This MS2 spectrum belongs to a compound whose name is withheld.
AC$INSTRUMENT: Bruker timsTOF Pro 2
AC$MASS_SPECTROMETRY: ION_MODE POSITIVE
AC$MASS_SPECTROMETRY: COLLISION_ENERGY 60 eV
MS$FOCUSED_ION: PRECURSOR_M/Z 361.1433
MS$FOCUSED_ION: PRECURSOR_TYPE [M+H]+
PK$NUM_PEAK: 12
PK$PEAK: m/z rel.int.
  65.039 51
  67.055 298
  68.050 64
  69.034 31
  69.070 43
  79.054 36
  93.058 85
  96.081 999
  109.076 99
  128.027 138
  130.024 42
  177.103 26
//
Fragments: 128.027 C6H7ClN+, 109.076 C6H9N2+, 96.081 C6H10N+, 93.058 C6H7N+, 79.054 C6H7+, 69.070 C5H9+, 67.055 C5H7+, 65.039 C5H5+
Formula: C18H21ClN4O2
Smiles: O=C(CNC1(c2noc(C3CC3)n2)CCCC1)Nc1ccc(Cl)cc1
